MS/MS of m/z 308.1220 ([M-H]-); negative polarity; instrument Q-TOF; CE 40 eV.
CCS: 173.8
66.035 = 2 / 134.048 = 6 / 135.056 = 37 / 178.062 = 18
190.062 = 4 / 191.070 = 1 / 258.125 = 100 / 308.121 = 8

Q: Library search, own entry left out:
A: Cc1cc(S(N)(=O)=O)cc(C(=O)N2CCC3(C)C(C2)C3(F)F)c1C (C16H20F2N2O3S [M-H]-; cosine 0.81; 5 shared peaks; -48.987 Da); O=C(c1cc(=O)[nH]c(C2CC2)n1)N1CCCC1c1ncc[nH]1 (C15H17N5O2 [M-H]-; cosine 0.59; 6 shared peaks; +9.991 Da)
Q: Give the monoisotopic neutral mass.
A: 309.1289
Q: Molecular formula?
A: C15H17F2N3O2
Q: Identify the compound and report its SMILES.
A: O=C(c1cc(=O)[nH]c(C2CC2)n1)N1CCC2C(CC1)C2(F)F
